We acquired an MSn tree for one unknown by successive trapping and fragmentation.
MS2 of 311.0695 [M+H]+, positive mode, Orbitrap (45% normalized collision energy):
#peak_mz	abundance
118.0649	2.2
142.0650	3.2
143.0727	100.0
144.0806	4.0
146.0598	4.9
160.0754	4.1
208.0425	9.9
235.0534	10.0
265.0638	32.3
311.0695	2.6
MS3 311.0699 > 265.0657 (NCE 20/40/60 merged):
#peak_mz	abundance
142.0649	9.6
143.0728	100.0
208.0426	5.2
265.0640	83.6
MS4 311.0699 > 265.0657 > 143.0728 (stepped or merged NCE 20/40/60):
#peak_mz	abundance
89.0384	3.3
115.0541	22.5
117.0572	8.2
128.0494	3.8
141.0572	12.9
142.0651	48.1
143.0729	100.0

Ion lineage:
C13H15N2O5S+ -(CH2O2)-> C12H13N2O3S+ -(C2H4NO3S)-> C10H9N+
Question: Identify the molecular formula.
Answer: C13H14N2O5S
Question: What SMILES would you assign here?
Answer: Cc1ccc(S(=O)(=O)NCC(O)C(=O)O)c2cccnc12
Question: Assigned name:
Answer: (2S)-2-hydroxy-3-(8-methylquinoline-5-sulfonamido)propanoic acid
